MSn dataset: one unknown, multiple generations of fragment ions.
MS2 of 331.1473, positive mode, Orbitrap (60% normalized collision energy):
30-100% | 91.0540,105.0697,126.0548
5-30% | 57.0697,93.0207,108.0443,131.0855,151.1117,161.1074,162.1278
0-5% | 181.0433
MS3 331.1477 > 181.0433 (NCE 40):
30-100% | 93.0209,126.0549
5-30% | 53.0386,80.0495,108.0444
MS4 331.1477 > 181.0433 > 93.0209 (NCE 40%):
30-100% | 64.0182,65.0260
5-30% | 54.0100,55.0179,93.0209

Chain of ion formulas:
C18H23N2O2S+ -(C10H14O)-> C8H9N2OS+ -(C3H6NS)-> C5H3NO+
Adduct: [M+H]+. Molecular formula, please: C18H22N2O2S. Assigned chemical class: Benzenoids > Benzene and substituted derivatives > Phenylpropanes. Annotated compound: Pyributicarb. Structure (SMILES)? COc1cccc(N(C)C(=S)Oc2cccc(C(C)(C)C)c2)n1.
